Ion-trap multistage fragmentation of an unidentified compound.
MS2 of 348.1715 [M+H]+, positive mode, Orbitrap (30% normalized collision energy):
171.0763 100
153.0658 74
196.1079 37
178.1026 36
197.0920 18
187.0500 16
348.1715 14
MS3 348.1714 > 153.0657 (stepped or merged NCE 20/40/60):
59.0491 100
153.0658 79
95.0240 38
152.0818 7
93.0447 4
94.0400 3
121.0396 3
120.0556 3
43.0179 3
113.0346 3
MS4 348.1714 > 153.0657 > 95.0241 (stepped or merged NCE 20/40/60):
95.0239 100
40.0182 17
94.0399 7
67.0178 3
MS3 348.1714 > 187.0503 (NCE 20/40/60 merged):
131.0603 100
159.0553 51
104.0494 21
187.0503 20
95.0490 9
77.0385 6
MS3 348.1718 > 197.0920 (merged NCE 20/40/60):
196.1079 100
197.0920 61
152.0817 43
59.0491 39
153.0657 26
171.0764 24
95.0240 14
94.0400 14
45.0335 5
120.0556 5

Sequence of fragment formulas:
C18H23FN3O3+ -(C11H14FNO)-> C7H9N2O2+ -(C3H6O)-> C4H3N2O+
C18H23FN3O3+ -(C8H16FNO)-> C10H7N2O2+
C18H23FN3O3+ -(C9H10FN)-> C9H13N2O3+
{"formula": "C18H22FN3O3", "smiles": "COCCn1ccc(C(=O)N2CCOC(c3cccc(F)c3)C2C)n1"}
